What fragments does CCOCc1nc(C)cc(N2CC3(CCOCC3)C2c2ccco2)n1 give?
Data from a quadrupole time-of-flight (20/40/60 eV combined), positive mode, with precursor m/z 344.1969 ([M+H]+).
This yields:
180.114	100
93.045	24
344.198	18
152.082	12
134.072	10
107.061	5
80.050	2
81.047	2
CCS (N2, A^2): 187.4
